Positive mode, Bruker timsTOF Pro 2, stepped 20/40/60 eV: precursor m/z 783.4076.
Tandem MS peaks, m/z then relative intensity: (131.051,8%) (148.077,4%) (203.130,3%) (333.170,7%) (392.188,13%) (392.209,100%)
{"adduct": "[2M+H]+", "formula": "C22H25N5O2", "groups": "amide, benzene ring, pyridine, piperidine", "smiles": "n1oc(CC(NC(C)=O)c2ccccc2)nc1-c1ccc(N2CCCCC2)nc1"}
